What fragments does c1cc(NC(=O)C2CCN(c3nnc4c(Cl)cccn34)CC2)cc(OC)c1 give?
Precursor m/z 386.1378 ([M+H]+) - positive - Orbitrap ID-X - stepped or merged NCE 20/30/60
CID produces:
strong (>30%): 181.0277 263.0692 386.1377
medium (5-30%): 127.0058 207.0433 235.0745
weak (<5%): 82.0287 90.0106 92.0369
